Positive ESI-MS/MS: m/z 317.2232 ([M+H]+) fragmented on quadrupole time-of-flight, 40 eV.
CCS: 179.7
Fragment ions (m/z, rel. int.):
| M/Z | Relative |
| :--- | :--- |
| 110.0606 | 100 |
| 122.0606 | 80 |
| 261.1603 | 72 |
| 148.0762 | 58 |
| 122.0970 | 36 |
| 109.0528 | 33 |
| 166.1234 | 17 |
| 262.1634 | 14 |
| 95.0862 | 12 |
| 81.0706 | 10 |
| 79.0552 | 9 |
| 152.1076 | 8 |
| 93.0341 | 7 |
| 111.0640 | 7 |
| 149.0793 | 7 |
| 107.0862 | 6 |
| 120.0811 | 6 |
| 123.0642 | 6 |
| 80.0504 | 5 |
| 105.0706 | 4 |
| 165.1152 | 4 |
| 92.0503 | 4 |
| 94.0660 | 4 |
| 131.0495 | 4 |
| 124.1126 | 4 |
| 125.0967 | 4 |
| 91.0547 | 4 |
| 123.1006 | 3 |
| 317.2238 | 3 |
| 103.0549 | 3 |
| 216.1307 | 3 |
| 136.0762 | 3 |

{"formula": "C19H28N2O2", "smiles": "c1(N(CCCC2(C#N)CCOCC2)CC(C)C)cccc(O)c1"}
